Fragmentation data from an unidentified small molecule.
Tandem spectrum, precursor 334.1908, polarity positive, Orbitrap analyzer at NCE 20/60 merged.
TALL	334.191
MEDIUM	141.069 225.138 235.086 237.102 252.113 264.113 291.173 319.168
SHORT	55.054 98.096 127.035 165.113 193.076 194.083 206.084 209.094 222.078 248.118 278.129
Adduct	[M+H]+
Neutral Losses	CH3 (a methyl radical) to 319.168
Formula	C21H23N3O
Smiles	COc1ccc(-c2nc(N3CCCC(C)C3)c3ccccc3n2)cc1
